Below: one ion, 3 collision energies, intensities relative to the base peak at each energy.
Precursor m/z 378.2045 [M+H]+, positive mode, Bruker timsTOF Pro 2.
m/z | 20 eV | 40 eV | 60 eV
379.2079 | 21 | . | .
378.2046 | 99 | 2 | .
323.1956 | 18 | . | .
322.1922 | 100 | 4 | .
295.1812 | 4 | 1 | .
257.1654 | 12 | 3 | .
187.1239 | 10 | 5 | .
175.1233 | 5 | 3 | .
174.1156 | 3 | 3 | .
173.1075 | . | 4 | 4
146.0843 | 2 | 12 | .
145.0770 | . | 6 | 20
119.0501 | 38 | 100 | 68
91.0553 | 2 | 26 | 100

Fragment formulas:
257.1654 C16H21N2O+; 146.0843 C9H10N2+; 145.0770 C9H9N2+; 119.0501 C8H7O+; 91.0553 C7H7+
Suggest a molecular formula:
C20H23N7O
Structure, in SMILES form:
Cc1ccccc1C(=O)NCC12CCCC1CN(c1ccc3nnnn3n1)C2
